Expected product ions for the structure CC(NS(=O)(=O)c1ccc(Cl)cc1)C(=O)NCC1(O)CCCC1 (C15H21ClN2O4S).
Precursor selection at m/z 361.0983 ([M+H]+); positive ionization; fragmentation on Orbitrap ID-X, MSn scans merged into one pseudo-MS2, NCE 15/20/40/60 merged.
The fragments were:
masses = [81.070, 218.004, 343.087, 174.962, 139.006, 129.010, 263.025, 98.096, 79.054, 75.023, 111.000];
heights = [999, 796, 638, 637, 521, 369, 368, 316, 246, 137, 76];
label = ["C6H9+", "C8H9ClNO2S+", "C15H20ClN2O3S+", "C6H4ClO2S+", "", "", "C9H12ClN2O3S+", "C6H12N+", "C6H7+", "C6H3+", "C6H4Cl+"]
